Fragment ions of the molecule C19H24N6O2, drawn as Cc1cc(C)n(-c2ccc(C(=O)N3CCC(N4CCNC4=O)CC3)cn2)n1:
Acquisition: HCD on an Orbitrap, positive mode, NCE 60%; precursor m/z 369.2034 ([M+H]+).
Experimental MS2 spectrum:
+++ (30-100%) | 95.060 [C5H7N2+]	113.071 [C5H9N2O+]	200.082 [C11H10N3O+]
++ (5-30%) | 96.080 [C6H10N+]	174.055
+ (0-5%) | 131.060 [C8H7N2+]	144.081	145.076 [C9H9N2+]	149.071 [C8H9N2O+]	172.087 [C10H10N3+]	229.109 [C12H13N4O+]
